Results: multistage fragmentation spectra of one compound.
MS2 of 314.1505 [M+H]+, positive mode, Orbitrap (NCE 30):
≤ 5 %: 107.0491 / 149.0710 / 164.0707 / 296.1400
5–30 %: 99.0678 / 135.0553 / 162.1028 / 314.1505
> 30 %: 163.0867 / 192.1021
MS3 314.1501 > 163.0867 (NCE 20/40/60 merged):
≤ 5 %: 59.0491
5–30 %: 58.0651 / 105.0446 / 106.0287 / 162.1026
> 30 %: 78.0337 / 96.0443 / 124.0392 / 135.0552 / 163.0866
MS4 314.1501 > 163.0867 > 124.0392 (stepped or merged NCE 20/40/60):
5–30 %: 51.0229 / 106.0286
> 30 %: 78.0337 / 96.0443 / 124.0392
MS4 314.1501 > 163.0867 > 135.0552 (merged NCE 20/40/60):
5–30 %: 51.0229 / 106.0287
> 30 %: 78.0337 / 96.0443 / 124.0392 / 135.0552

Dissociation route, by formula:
C17H20N3O3+ -(C8H9NO2)-> C9H11N2O+ -(C2H4)-> C7H7N2O+
Formula: C17H19N3O3
Smiles: O=C(COc1ccccc1)NCCCNC(=O)c1ccccn1
Name: N-{3-[(2-phenoxyacetyl)amino]propyl}-2-pyridinecarboxamide
